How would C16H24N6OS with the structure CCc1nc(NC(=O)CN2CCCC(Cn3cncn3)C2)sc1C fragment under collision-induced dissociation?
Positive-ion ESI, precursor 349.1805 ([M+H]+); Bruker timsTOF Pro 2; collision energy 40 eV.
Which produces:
strong (above 30% of base peak): 179.130 [C9H15N4+] | medium (5-30%): 110.097 [C7H12N+] / 136.088 [C7H10N3+] | weak (below 5%): 143.064 [C6H11N2S+]
CCS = 183.0
